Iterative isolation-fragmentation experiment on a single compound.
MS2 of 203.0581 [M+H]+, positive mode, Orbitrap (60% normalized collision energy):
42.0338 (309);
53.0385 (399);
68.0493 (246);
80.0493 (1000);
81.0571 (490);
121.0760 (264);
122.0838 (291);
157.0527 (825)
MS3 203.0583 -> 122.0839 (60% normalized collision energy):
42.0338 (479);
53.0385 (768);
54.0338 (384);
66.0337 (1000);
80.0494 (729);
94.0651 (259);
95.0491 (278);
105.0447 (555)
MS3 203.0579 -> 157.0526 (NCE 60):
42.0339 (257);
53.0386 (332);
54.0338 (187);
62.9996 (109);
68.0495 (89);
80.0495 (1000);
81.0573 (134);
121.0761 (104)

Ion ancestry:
C8H12ClN2O2+ -(CH2ClO2)-> C7H10N2+
C8H12ClN2O2+ -(CH2O2)-> C7H10ClN2+
Formula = C8H11ClN2O2
Smiles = Cc1nn(C(C)C(=O)O)c(C)c1Cl
